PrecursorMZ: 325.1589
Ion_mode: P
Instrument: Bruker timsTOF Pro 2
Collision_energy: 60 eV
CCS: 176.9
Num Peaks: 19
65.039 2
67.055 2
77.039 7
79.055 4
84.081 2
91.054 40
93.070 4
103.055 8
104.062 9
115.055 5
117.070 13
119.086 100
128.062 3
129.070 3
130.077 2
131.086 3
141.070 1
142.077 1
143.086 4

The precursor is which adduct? [M+H]+
Monoisotopic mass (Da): 324.1508
What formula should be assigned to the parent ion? C16H25N2O3S+
List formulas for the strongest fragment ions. 143.086 C11H11+, 119.086 C9H11+, 117.070 C9H9+, 115.055 C9H7+, 104.062 C8H8+, 103.055 C8H7+, 91.054 C7H7+, 77.039 C6H5+
m/z 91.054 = C7H7+
Identify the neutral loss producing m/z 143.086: C5H14N2O3S
What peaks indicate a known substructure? 77.039 = phenyl
Composition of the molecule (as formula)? C16H24N2O3S
Ring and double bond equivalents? 6
Which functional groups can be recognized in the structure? amide, sulfonamide, benzene ring
Candidate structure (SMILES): CNS(=O)(=O)CC(=O)NCC1(c2ccc(C)c(C)c2)CCC1
